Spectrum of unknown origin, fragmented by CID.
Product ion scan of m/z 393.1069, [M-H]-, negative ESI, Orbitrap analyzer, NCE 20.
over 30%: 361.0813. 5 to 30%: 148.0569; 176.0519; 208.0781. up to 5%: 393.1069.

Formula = C19H17F3N2O4
Smiles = COC(=O)N1CCc2ccc(F)cc2C1C(=O)Nc1cccc(OC(F)F)c1
